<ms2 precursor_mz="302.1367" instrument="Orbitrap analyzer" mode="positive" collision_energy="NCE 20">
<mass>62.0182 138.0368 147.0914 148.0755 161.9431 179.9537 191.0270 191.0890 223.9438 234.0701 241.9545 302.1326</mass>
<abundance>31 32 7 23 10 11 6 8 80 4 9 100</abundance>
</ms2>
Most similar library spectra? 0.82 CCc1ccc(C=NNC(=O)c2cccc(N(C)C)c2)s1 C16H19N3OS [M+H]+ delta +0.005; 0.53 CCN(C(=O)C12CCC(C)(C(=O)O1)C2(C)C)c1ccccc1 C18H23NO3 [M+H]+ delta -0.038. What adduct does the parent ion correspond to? [M+H]+. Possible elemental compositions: C11H24ClNO6 (+0.7 ppm), C15H18F3NO2 (+1.5 ppm), C18H20FNS (-2.1 ppm), C13H15N7O2 (+2.3 ppm), C13H23N3OS2 (+3.9 ppm); 16 CHNOPSFCl formulas within 5 ppm. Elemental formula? C15H18F3NO2. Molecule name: N-[(4-methyloxan-4-yl)methyl]-3-(trifluoromethyl)benzamide. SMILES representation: CC1(CNC(=O)c2cccc(C(F)(F)F)c2)CCOCC1.
